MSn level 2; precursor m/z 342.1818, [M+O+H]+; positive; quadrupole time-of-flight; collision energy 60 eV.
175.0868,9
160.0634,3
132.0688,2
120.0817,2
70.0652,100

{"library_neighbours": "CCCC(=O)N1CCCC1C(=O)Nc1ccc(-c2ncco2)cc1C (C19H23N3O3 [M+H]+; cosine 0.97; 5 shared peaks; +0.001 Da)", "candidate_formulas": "C11H25ClFN7O (+0.9 ppm), C19H23N3O2 (+1.8 ppm), C14H24ClN7 (+4.4 ppm), C11H28ClN7S (-5.9 ppm), C12H20FN9O (+6.5 ppm); 26 CHNOPSFCl formulas within 10 ppm", "formula": "C19H23N3O2", "precursor_ion": "C19H24N3O3+", "smiles": "c12ccccc1[nH]c(C(=O)N1CCN(C3CCCC3)CC1)cc2=O"}
